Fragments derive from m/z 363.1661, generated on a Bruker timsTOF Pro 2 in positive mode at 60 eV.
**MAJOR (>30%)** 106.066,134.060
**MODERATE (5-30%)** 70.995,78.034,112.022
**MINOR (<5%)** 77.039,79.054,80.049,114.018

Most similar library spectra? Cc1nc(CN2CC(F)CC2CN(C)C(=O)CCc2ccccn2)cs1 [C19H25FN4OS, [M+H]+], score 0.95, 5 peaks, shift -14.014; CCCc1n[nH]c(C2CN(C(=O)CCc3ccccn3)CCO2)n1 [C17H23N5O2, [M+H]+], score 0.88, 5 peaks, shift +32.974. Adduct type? [M+H]+. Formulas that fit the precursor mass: C18H26N4S2 (-2.9 ppm), C18H23FN4OS (+3.2 ppm), C16H27ClN2O5 (-5.6 ppm), C13H18N10O3 (+6.9 ppm); 78 CHNOPSFCl formulas within 10 ppm. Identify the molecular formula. C18H23FN4OS. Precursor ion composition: C18H24FN4OS+. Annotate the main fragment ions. 134.060 C8H8NO+, 112.022 C5H6NS+, 106.066 C7H8N+, 78.034 C5H4N+. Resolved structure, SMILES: Cc1nc(CN2CC(F)CC2CNC(=O)CCc2ccccn2)cs1.
